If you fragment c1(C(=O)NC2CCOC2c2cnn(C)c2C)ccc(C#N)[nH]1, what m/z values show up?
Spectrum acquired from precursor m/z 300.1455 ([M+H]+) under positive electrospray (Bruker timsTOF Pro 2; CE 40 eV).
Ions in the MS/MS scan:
strong (>30%): 86.0604 [C4H8NO+] 97.0764 [C5H9N2+] 164.1188 [C9H14N3+] 182.1293 [C9H16N3O+]
medium (5-30%): 95.0605 [C5H7N2+] 109.0764 [C6H9N2+] 119.0245 [C6H3N2O+] 123.0924 [C7H11N2+] 135.0921 [C8H11N2+] 137.0713 [C7H9N2O+] 137.1024 147.0922 [C9H11N2+] 152.1186 [C8H14N3+] 165.1031 [C9H13N2O+]
weak (<5%): 91.0294 [C5H3N2+] 121.0767 [C7H9N2+] 133.0760 [C8H9N2+] 149.0951
CCS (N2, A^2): 177.8
